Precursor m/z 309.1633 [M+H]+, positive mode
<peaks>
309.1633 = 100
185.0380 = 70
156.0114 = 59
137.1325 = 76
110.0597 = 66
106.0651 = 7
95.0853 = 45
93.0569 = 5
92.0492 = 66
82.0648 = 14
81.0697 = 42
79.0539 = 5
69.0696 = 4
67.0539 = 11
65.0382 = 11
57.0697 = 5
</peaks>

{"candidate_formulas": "C16H24N2O2S (+0.6 ppm), C24H20 (-1.5 ppm), C14H26FO4P (+2.4 ppm), C13H25FN2O3S (-3.1 ppm), C13H22F6O (-4.7 ppm); 13 CHNOPSFCl formulas within 5 ppm", "formula": "C16H24N2O2S", "precursor_ion": "C16H25N2O2S+", "fragments": "185.0380 C7H9N2O2S+; 137.1325 C10H17+; 92.0492 C6H6N+", "diagnostic_ions": "57.0697 = butyl cation", "rdbe": "6", "class": "Benzenesulfonamides", "name": "3-[(1,3,3-trimethyl-6-azabicyclo[3.2.1]oct-6-yl)sulfonyl]phenylamine", "smiles": "CC1(C)CC2CC(C)(CN2S(=O)(=O)c2cccc(N)c2)C1", "instrument": "Orbitrap ID-X", "collision_energy": "stepped or merged NCE 20/30/60"}
